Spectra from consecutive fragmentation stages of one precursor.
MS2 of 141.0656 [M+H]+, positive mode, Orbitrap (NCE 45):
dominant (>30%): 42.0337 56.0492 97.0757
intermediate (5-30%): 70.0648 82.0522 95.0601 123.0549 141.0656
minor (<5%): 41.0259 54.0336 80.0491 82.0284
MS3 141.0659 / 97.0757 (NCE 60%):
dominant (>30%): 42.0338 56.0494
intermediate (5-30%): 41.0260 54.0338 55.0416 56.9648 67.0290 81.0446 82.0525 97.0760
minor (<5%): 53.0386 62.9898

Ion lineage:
C6H9N2O2+, minus CO2 gives C5H9N2+
Molecular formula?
C6H8N2O2
SMILES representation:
Cc1n[nH]c(C)c1C(=O)O
